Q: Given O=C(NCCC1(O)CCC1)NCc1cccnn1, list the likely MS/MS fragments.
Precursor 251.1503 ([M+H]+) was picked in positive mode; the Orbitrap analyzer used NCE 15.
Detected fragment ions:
strong (>30%): 110.0712 [C5H8N3+] 116.1069 [C6H14NO+] 136.0505 [C6H6N3O+]
medium (5-30%): 233.1400 [C12H17N4O+] 251.1506 [C12H19N4O2+]
weak (<5%): 98.0963 [C6H12N+]
